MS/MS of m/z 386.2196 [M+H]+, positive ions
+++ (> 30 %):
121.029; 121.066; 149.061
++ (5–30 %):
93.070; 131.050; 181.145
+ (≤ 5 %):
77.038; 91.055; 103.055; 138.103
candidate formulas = C20H27N5O3 (+2.4 ppm), C20H35NO2S2 (+3.6 ppm), C17H31ClF3N3O (+4.0 ppm), C16H33ClFN3O4 (-5.3 ppm), C14H32FN5O4S (-9.3 ppm); 53 CHNOPSFCl formulas within 10 ppm
formula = C20H27N5O3
precursor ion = C20H28N5O3+
fragments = 181.145 C9H17N4+, 149.061 C9H9O2+, 138.103 C7H12N3+, 131.050 C9H7O+, 121.066 C8H9O+, 121.029 C7H5O2+, 103.055 C8H7+, 93.070 C7H9+
smiles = CCOc1ccccc1C(=O)NCC(=O)N1CCn2c(C(C)C)nnc2C1C
instrument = Bruker timsTOF Pro 2
collision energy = 40 eV
ccs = 191.7
